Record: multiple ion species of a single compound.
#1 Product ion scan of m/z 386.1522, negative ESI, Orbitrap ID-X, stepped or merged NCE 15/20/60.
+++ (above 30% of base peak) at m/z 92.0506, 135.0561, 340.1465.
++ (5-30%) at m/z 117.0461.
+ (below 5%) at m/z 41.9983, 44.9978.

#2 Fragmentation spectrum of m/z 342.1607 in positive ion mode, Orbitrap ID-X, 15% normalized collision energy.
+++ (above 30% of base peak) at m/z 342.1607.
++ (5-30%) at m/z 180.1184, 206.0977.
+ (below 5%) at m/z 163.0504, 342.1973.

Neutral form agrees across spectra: 341.1540 from 386.1522 as [M+HCOO]-, 341.1534 from 342.1607 as [M+H]+.
- Molecular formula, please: C19H20FN3O2
- Annotate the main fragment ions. from the [M+HCOO]- precursor, 340.1465 C19H19FN3O2-; 135.0561 C7H7N2O-; 117.0461 C7H5N2-; 92.0506 C6H6N-
- Assigned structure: NC(=O)c1ccc(NC(=O)N2CCCC2Cc2ccc(F)cc2)cc1
